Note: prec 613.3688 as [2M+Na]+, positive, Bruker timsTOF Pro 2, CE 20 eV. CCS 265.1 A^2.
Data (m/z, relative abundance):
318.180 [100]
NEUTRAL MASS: 295.1896
FORMULA: C15H25N3O3
PRECURSOR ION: C30H50N6NaO6+
FRAGMENTS: 318.180 C15H25N3NaO3+
